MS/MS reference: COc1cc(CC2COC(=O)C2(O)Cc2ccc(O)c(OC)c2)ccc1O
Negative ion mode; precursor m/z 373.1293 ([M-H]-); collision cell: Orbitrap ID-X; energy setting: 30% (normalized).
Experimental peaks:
[99.0081] 685
[109.0289] 278
[122.0365] 120
[123.0444] 268
[136.0523] 95
[179.0704] 1000
[221.0446] 123
[223.0601] 169
[235.0601] 105
[237.0757] 115
[327.1228] 182
[373.1282] 405
